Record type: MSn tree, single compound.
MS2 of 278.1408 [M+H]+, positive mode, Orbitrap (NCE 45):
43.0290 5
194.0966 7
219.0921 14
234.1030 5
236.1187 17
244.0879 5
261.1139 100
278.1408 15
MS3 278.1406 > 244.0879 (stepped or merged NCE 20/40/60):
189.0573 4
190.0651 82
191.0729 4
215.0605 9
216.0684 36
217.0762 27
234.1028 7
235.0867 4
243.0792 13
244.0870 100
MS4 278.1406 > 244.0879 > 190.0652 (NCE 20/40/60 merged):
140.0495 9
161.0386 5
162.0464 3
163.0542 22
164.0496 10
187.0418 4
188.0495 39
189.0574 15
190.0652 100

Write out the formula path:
C16H16N5+ -(H6N2)-> C16H10N3+ -(C2H2N2)-> C14H8N+
1. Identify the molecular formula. C16H15N5
2. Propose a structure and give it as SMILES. c1(-c2ccc(C(=N)N)cc2)cc2ccc(C(=N)N)cc2[nH]1
3. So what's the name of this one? dapi
